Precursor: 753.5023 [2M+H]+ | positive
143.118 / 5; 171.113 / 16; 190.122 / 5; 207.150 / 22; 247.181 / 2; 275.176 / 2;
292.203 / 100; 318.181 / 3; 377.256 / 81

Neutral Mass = 376.2474
Formula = C20H32N4O3
Fragments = 377.256 C20H33N4O3+; 292.203 C16H26N3O2+; 207.150 C12H19N2O+; 190.122 C12H16NO+; 171.113 C8H15N2O2+
Groups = amide, urea, benzene ring
Smiles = CCCNC(=O)NC(C)(C)C(=O)NCc1ccc(C(=O)N(C)C(C)C)cc1
Instrument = Bruker timsTOF Pro 2
Collision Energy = stepped 20/40/60 eV
Ccs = 286.9
